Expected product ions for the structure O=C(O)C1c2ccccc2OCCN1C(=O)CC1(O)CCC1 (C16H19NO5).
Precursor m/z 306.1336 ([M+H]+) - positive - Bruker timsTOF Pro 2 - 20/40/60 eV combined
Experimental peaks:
77.040 2 C6H5+
91.055 3 C7H7+
95.050 11 C6H7O+
103.055 3 C8H7+
120.046 2 C7H6NO+
121.066 4 C8H9O+
131.050 7 C9H7O+
138.092 4 C8H12NO+
148.077 100 C9H10NO+
192.067 17 C10H10NO3+
194.082 67 C10H12NO3+
242.118 16 C15H16NO2+
246.113 2 C14H16NO3+
260.129 4 C15H18NO3+
288.124 72 C16H18NO4+
306.135 3 C16H20NO5+
CCS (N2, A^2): 167.7
